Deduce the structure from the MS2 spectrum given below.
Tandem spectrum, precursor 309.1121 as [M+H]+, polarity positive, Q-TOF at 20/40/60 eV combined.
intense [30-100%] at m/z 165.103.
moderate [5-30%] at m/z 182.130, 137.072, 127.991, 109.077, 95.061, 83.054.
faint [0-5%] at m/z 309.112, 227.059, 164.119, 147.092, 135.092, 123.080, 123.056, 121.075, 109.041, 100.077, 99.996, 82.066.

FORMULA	C14H17ClN4O2
SMILES	Cn1cc(C2OCCCC2NC(=O)c2cc(Cl)c[nH]2)cn1
